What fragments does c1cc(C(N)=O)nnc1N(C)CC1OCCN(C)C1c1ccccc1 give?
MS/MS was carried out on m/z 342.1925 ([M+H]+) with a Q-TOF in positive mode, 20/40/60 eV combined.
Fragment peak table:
342.193 100 [C18H24N5O2+]
267.124 31 [C15H15N4O+]
188.107 8 [C12H14NO+]
165.078 90 [C7H9N4O+]
148.051 18 [C7H6N3O+]
122.072 8 [C6H8N3+]
115.054 8 [C9H7+]
93.045 22 [C5H5N2+]
Collision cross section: 181.6
